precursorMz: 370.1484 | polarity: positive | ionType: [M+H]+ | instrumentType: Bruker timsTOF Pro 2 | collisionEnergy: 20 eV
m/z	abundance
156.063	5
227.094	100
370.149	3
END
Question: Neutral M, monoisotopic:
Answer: 369.1401
Question: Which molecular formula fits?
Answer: C19H17F2N5O
Question: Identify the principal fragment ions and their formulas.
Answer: 227.094 C12H11N4O+, 156.063 C8H8F2N+
Question: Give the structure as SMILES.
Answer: Cc1ccc2c(c1)c(=O)n(C)c1nnc(CN(C)c3c(F)cccc3F)n21
